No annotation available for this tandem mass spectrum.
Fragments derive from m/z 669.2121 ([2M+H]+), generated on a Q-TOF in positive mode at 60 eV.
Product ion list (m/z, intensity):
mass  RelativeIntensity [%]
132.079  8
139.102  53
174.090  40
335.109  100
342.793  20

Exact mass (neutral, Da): 334.1019. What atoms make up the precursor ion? C32H39Cl2N8S2+. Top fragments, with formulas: 335.109 C16H20ClN4S+. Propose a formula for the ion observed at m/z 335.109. C16H20ClN4S+. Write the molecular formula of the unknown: C16H19ClN4S. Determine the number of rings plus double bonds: 9. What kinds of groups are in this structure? secondary amine; aniline nitrogen; benzene ring; pyrrolidine; aryl chloride. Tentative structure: Clc1ccc(Cc2nnc(N3CCC4CCC(C3)N4)s2)cc1.
